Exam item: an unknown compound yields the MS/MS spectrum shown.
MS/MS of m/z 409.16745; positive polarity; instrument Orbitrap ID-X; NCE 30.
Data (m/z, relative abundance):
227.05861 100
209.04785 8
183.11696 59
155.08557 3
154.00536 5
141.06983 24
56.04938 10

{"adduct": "[M+H]+", "formula": "C24H25ClN2O2", "smiles": "CC(C)(Cc1ccc2ccccc2c1)NCC(O)COc1cccc(Cl)c1C#N"}
